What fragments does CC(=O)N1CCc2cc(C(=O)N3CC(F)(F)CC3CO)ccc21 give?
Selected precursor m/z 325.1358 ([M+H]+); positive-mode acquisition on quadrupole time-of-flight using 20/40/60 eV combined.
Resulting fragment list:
mz,intensity
325.1361,14
188.0711,100
146.0604,90
118.0656,29
117.0576,6
91.0548,6
Collision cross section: 246.7
